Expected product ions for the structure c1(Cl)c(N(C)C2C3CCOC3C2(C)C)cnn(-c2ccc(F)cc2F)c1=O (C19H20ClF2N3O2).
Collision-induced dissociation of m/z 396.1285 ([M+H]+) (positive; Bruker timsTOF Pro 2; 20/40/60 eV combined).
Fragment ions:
major, over 30%: 125.097 [C8H13O+] / 396.129 [C19H21ClF2N3O2+] | moderate, 5 to 30%: 83.049 [C5H7O+] / 91.055 [C7H7+] / 95.086 [C7H11+] / 97.065 [C6H9O+] / 107.086 [C8H11+] / 272.040 [C11H9ClF2N3O+] | minor, up to 5%: 69.070 [C5H9+] / 79.055 [C6H7+] / 81.070 [C6H9+] / 105.070 [C8H9+] / 141.027 / 168.022 / 288.095 / 324.071 [C15H13ClF2N3O+]
CCS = 187.9
